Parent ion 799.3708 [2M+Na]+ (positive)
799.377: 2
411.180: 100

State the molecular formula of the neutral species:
C23H24N4O2
Precursor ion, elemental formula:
C46H48N8NaO4+
Main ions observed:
411.180 C23H24N4NaO2+
Which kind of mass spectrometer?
Bruker timsTOF Pro 2
Collision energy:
20 eV
Collision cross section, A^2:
281.1
